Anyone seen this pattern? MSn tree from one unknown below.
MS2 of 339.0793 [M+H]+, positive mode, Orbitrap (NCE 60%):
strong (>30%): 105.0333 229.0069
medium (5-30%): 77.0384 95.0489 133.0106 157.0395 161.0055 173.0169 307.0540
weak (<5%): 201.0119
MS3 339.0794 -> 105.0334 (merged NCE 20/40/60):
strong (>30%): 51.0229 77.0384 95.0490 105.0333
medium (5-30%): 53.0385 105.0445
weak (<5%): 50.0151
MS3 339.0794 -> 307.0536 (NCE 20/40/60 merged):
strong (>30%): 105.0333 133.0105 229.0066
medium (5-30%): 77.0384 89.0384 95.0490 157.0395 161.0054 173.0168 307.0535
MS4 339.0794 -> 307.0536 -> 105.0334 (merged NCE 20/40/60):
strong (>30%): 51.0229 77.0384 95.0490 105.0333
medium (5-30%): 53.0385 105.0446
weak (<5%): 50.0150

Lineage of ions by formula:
C18H15N2O3S+ -(C11H10N2O2S)-> C7H5O+
C18H15N2O3S+ -(CH4O)-> C17H11N2O2S+ -(C10H6N2OS)-> C7H5O+
Formula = C18H14N2O3S
Smiles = COC(=O)Nc1nc(-c2ccccc2)c(C(=O)c2ccccc2)s1
